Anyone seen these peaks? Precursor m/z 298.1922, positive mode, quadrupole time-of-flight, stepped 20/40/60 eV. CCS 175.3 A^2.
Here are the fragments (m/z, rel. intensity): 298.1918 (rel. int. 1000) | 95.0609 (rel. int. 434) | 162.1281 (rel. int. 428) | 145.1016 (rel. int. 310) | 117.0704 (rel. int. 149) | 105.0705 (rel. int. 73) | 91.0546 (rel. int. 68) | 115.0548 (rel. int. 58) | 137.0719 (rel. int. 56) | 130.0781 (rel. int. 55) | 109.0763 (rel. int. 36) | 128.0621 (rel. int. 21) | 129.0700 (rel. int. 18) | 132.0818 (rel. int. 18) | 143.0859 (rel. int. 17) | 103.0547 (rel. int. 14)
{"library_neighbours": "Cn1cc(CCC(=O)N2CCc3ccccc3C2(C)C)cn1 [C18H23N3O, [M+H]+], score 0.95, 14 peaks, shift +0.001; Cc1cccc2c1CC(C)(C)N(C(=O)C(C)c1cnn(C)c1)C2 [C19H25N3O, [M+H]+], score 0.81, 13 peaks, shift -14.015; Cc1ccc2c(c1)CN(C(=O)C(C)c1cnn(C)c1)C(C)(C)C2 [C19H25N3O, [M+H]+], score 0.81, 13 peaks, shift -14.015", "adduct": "[M+H]+", "candidate_formulas": "C10H25ClFN7 (+1.8 ppm), C18H23N3O (+2.7 ppm), C8H21F2N9O (+4.1 ppm); 14 CHNOPSFCl formulas within 10 ppm", "formula": "C18H23N3O", "fragments": "162.1281 C11H16N+; 145.1016 C11H13+; 137.0719 C7H9N2O+; 117.0704 C9H9+; 115.0548 C9H7+; 105.0705 C8H9+; 95.0609 C5H7N2+; 91.0546 C7H7+", "smiles": "c1nn(C)cc1CCC(=O)N1CCc2ccccc2C1CC"}
